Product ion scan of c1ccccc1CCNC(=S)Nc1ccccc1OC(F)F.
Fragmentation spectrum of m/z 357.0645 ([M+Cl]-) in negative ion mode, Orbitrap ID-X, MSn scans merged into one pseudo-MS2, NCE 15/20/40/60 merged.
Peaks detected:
strong (>30%): 108.0451 158.0416 321.0858
medium (5-30%): 118.0295
